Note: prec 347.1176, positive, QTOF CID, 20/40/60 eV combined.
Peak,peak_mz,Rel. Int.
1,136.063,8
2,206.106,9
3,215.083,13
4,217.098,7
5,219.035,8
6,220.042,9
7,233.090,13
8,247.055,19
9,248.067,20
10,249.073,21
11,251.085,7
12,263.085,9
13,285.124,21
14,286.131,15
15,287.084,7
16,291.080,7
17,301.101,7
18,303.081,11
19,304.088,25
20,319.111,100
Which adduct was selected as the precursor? [M+H]+
Which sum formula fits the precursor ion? C16H19N4O3S+
Composition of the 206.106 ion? C11H14N2O2+
What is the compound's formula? C16H18N4O3S
Hydrogen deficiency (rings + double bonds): 10
Substructures: amide; lactam; methoxy; benzene ring
Structure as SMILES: CCc1nnsc1C(=O)Nc1ccc(N2CCCC2=O)c(OC)c1
Proper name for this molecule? 4-ethyl-N-[3-methoxy-4-(2-oxopyrrolidin-1-yl)phenyl]-1,2,3-thiadiazole-5-carboxamide
